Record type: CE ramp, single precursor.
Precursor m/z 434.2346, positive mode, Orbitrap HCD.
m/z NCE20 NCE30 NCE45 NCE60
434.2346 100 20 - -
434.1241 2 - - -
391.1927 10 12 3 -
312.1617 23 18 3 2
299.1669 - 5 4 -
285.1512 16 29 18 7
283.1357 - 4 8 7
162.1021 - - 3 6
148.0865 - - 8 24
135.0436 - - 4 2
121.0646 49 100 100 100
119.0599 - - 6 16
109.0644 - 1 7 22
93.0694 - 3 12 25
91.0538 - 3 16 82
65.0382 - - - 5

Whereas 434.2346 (C25H29FN5O+) is the most intense fragment under gentle conditions, 121.0646 (C8H9O+) prevails under harsh ones.
Precursor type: [M+H]+. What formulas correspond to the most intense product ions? 391.1927 C23H24FN4O+, 312.1617 C17H19FN5+, 285.1512 C16H18FN4+, 148.0865 C8H10N3+, 121.0646 C8H9O+, 119.0599 C7H7N2+, 109.0644 C7H9O+, 93.0694 C7H9+. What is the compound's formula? C25H28FN5O. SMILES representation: COc1ccccc1CN1CCc2nc(N3CCN(c4ccccc4F)CC3)ncc2C1. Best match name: 1-(2-FLUOROPHENYL)-4-{6-[(2-METHOXYPHENYL)METHYL]-5H,6H,7H,8H-PYRIDO[4,3-D]PYRIMIDIN-2-YL}PIPERAZINE.
